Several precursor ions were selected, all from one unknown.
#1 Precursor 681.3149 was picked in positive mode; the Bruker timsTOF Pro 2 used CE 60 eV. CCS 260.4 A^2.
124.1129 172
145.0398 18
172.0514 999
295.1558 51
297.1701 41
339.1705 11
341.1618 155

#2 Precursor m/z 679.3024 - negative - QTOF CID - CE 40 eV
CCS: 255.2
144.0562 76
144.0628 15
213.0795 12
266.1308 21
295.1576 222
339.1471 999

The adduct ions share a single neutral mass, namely 340.1538 from 681.3149 as [2M+H]+, 340.1548 from 679.3024 as [2M-H]-.
Q: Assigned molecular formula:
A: C18H20N4O3
Q: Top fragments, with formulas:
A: from the [2M-H]- precursor, 339.1471 C18H19N4O3-, 295.1576 C17H19N4O-, 144.0562 C8H6N3-
Q: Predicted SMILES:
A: c1cc(-n2cncn2)ccc1C(=O)N1C(C(=O)O)CC2CCCCC21
Q: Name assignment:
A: 1-[4-(1H-1,2,4-triazol-1-yl)benzoyl]-octahydro-1H-indole-2-carboxylic acid
